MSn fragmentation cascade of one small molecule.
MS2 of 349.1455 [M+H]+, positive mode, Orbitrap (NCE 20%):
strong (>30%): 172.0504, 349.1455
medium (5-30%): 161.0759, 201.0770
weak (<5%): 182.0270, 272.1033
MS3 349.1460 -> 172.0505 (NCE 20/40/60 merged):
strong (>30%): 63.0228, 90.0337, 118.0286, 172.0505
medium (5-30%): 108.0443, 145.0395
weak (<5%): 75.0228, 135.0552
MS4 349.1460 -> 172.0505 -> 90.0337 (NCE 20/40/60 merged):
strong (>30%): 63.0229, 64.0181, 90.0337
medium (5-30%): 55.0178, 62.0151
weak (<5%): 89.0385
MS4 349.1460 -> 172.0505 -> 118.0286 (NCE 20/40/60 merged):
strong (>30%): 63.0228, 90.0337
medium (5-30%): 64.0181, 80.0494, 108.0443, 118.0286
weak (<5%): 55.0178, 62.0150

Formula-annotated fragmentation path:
C20H18FN4O+ -(C11H12FN)-> C9H6N3O+ -(C3H2N2O)-> C6H4N+
C20H18FN4O+ -(C11H12FN)-> C9H6N3O+ -(C2H2N2)-> C7H4NO+
Formula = C20H17FN4O
Smiles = O=C(c1ccc(-n2cncn2)cc1)N1CC=C(c2ccc(F)cc2)CC1
